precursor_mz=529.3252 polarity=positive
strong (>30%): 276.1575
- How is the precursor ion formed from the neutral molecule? [2M+Na]+
- Monoisotopic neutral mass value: 253.1678
- So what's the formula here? C14H23NO3
- Fragment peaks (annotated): 276.1575 C14H23NNaO3+
- IHD? 4
- Instrument: Bruker timsTOF Pro 2
- Collision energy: 20/40/60 eV combined
- Collision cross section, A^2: 234.9
